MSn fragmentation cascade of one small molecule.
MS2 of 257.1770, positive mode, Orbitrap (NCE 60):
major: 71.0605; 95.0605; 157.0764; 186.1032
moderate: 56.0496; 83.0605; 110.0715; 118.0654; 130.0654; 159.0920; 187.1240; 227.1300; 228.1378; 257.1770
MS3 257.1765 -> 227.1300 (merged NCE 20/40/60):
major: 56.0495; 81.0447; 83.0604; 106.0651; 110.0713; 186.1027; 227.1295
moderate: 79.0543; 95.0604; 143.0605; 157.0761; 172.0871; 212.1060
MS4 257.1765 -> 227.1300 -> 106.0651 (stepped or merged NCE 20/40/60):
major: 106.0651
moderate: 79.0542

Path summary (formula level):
C15H21N4+ -(C2H6)-> C13H15N4+ -(C6H7N3)-> C7H8N+
Question: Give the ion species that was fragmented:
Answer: [M+H]+
Question: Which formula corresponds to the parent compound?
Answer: C15H20N4
Question: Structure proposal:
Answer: CCN(c1ccccc1)c1cc(=NC)n(C)c(C)n1
